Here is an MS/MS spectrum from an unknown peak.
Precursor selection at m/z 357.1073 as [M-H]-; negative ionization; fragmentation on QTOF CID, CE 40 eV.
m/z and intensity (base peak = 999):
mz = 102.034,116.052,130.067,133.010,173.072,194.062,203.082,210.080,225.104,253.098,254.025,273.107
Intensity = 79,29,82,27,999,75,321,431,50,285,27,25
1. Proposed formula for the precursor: C16H16F3N2O4-
2. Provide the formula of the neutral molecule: C16H17F3N2O4
3. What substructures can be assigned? carboxylic acid, amide, benzene ring, pyrrolidine, trifluoromethyl
4. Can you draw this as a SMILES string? CC(=O)NCc1ccc(C(=O)N2CC(C(=O)O)C(C(F)(F)F)C2)cc1
